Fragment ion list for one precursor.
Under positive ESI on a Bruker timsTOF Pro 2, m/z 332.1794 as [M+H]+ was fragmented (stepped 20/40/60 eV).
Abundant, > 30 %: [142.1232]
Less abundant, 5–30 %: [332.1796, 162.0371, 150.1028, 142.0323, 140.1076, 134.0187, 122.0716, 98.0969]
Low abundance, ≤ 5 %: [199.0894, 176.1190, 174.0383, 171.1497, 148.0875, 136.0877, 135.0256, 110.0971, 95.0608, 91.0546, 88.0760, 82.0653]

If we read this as [M+H]+, the neutral should be 332.1794 - 1.0073 = 331.1721 Da.
Formula: C18H25N3OS, +0.9 ppm, RDBE 8 (one of 35 candidates at 10 ppm).
Top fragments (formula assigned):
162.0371 C9H8NS+, loss of C9H18N2O
142.1232 C8H16NO+, loss of C10H10N2S
140.1076 C8H14NO+, loss of C10H12N2S
110.0971 C7H12N+, loss of C11H14N2OS
98.0969 C6H12N+, loss of C12H14N2OS
Matched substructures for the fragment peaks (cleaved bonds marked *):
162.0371 *c1nc(-c2ccccc2)cs1
142.1232 *CC1CCN(CCO)CC1
140.1076 *CC1CCN(CCO)CC1
The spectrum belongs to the C18H25N3OS compound OCCN1CCC(CNCc2nc(-c3ccccc3)cs2)CC1.
